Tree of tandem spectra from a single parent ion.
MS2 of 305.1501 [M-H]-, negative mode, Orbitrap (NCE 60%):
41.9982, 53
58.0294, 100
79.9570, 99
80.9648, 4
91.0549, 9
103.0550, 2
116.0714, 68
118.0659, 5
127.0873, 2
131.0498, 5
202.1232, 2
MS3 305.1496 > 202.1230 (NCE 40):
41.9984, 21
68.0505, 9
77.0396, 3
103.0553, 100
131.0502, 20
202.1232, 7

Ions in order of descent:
C16H21N2O4- -(C3H5NO3)-> C13H16NO-
Formula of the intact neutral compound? C16H22N2O4. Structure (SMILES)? CC(=O)NC(Cc1ccccc1)C(=O)NC(C(=O)O)C(C)C. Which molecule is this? acetyl-phenylalanylvaline.
